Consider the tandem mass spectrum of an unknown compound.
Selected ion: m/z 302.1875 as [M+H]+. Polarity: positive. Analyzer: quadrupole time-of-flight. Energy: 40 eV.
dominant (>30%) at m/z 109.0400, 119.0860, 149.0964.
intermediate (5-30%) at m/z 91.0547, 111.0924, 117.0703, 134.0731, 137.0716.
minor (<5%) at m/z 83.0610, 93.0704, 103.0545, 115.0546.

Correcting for [M+H]+, the parent compound comes out at 302.1875 - 1.0073 = 301.1802 Da.
At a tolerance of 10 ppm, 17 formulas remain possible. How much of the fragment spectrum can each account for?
C14H24FN3O3 +0.2 ppm, 93%
C17H23N3O2 +4.0 ppm, 100%
C10H20FN9O +9.1 ppm, 99%
Looks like C17H23N3O2 is the answer: fragments fit, +4.0 ppm, RDBE 8.
Here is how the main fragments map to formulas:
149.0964 C10H13O+, loss of C7H11N3O
137.0716 C7H9N2O+, loss of C10H15NO
134.0731 C7H8N3+, loss of C10H16O2
119.0860 C9H11+, loss of C8H13N3O2
117.0703 C9H9+, loss of C8H15N3O2
111.0924 C6H11N2+, loss of C11H13NO2
109.0400 C5H5N2O+, loss of C12H19NO
91.0547 C7H7+, loss of C10H17N3O2; benzyl/tropylium
83.0610 C4H7N2+, loss of C13H17NO2
Each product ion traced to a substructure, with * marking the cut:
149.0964 *CCc1ccc(C)c(OC)c1
137.0716 *C(=O)c1cc(C)nn1CC
119.0860 *CCc1ccc(C)c(*)c1
117.0703 *CCc1ccc(C)c(*)c1
Top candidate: 1-ethyl-N-[2-(3-methoxy-4-methylphenyl)ethyl]-3-methyl-1H-pyrazole-5-carboxamide, C17H23N3O2, SMILES CCn1nc(C)cc1C(=O)NCCc1ccc(C)c(OC)c1
